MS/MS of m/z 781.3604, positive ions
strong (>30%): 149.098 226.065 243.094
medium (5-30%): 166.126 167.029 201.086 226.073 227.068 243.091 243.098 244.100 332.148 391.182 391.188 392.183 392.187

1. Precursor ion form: [2M+H]+
2. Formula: C21H24F2N2O3
3. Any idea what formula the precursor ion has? C42H49F4N4O6+
4. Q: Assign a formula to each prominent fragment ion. 243.094 C11H13F2N2O2+
5. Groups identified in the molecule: amide; methoxy; benzene ring; aryl fluoride
6. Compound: 3-(2,6-difluorophenyl)-3-acetamido-N-(1-methoxy-2-phenylpropan-2-yl)propanamide
7. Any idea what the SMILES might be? COCC(C)(NC(=O)CC(NC(C)=O)c1c(F)cccc1F)c1ccccc1
8. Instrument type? Bruker timsTOF Pro 2
9. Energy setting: 40 eV
10. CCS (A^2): 266.3
